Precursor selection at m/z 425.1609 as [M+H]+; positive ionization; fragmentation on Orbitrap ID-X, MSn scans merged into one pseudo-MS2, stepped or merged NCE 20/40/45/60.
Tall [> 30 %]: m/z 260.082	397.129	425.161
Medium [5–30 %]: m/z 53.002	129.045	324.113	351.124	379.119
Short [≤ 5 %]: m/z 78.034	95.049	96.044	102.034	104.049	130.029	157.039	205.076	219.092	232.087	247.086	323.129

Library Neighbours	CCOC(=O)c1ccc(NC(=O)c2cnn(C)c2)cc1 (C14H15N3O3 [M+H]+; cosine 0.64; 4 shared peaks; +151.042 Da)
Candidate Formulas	C25H20N4O3 (+0.2 ppm), C15H26F5N2O4P (-3.3 ppm), C23H25N2O4P (-3.7 ppm); 100 CHNOPSFCl formulas within 5 ppm
Formula	C25H20N4O3
Fragments	397.129 C23H17N4O3+; 260.082 C16H10N3O+; 53.002 C3HO+
Rdbe	18
Name	ETHYL 3-[2-PHENYL-4-(PYRIDIN-4-YL)PYRIMIDINE-5-AMIDO]BENZOATE
Smiles	CCOC(=O)c1cccc(NC(=O)c2cnc(-c3ccccc3)nc2-c2ccncc2)c1
